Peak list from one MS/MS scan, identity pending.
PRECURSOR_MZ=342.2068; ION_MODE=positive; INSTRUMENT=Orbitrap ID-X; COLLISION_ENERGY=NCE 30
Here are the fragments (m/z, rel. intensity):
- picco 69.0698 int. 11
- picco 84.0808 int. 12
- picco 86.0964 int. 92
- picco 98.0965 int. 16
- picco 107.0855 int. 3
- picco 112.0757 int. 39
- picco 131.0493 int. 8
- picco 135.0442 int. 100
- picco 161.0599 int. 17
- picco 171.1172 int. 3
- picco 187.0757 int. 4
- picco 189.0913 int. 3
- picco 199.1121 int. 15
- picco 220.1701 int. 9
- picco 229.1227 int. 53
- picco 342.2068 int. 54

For [M+H]+ the neutral molecule weighs 342.2068 - 1.0073 = 341.1995.
Got 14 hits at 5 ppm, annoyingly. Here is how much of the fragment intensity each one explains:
C21H27NO3 +1.3 ppm, 100%
C18H28FNO4 -2.1 ppm, 73%
C15H28N5O2P +4.3 ppm, 81%
We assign C21H27NO3, which fits the MS/MS peaks best (+1.3 ppm; RDBE = 9).
Product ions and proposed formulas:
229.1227 C15H17O2+, loss of C6H11NO
199.1121 C14H15O+, loss of C7H13NO2
161.0599 C10H9O2+, loss of C11H19NO
135.0442 C8H7O2+, loss of C13H21NO
112.0757 C6H10NO+, loss of C15H18O2
98.0965 C6H12N+, loss of C15H16O3
86.0964 C5H12N+, loss of C16H16O3
Structural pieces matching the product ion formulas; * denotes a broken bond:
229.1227 *C=CCCCCC=Cc1ccc2c(c1)OCO2
161.0599 *CC=Cc1ccc2c(c1)OCO2
112.0757 *C(=O)N1CCCCC1
86.0964 *N1CCCCC1
What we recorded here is Pipernonaline, with formula C21H27NO3 and SMILES O=C(C=CCCCCC=Cc1ccc2c(c1)OCO2)N1CCCCC1.
